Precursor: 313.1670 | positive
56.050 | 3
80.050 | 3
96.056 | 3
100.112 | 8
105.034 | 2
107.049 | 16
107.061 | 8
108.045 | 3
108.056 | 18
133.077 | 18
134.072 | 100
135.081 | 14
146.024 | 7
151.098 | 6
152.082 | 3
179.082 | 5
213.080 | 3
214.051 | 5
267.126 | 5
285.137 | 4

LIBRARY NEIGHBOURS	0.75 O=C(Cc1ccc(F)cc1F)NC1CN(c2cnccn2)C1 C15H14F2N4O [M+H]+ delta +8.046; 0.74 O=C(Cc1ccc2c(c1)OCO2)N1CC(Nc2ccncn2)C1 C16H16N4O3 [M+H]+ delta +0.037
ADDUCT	[M+H]+
FORMULA	C17H20N4O2
FRAGMENTS	134.072 C7H8N3+; 108.056 C5H6N3+; 107.049 C7H7O+
SMILES	CCOc1ccc(CC(=O)NC2CN(c3cnccn3)C2)cc1
INSTRUMENT	Orbitrap ID-X
COLLISION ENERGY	45% (normalized)
